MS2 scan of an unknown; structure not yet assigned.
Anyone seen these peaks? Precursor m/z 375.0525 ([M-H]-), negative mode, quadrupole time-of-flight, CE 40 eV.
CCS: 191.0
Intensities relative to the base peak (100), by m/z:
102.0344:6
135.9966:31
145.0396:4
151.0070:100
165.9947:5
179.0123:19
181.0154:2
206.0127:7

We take [M-H]-, so the intact neutral weighs 375.0525 + 1.0073 = 376.0598 Da.
formula_candidates=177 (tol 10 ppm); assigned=C16H14Cl2N6O; error=-2.2 ppm; rdbe=12
Interpretation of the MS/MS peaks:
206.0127 C9H5ClN3O-, loss of C7H8ClN3
179.0123 C7H4ClN4-, loss of C9H9ClN2O
151.0070 C7H4ClN2-, loss of C9H9ClN4O
145.0396 C8H5N2O-, loss of C8H8Cl2N4
135.9966 C7H3ClN-, loss of C9H10ClN5O
102.0344 C7H4N-, loss of C9H9Cl2N5O
Portions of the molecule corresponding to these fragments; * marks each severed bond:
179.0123 *n1nnc(-c2ccc(Cl)cc2)n1
145.0396 *C(=O)NC(C)c1ccc(*)cn1
102.0344 *c1ccc(C(*)C)nc1
What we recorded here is 2-[5-(4-chlorophenyl)-2H-1,2,3,4-tetrazol-2-yl]-N-[(1S)-1-(5-chloropyridin-2-yl)ethyl]acetamide, with formula C16H14Cl2N6O and SMILES CC(NC(=O)Cn1nnc(-c2ccc(Cl)cc2)n1)c1ccc(Cl)cn1.
Note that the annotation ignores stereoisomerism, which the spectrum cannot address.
